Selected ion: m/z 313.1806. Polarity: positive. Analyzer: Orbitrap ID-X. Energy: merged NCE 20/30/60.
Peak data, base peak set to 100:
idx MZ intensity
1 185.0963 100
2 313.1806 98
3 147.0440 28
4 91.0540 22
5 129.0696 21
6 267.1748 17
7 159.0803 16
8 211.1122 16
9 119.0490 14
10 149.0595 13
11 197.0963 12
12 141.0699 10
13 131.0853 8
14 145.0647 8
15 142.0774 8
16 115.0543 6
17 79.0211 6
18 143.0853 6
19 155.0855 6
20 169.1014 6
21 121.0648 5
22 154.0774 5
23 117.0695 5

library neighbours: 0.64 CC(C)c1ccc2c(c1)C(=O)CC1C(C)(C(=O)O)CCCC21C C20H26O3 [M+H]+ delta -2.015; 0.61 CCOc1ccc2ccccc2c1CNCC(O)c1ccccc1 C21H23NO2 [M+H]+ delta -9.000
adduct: [M+H-H2O]+
neutral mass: 330.1831
candidate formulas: C11H20F2N10 (-0.5 ppm), C20H26O4 (+2.4 ppm), C14H28F2O6 (-4.6 ppm); 17 CHNOPSFCl formulas within 5 ppm
formula: C20H26O4
fragments: 185.0963 C13H13O+; 147.0440 C9H7O2+; 91.0540 C7H7+
class: Diterpenoids
smiles: C12(C)CCCC(C)(C(=O)O)C1CC(=O)c1cc(C(C)(C)O)ccc12
name: 15-Hydroxy-7-oxodehydroabietic acid
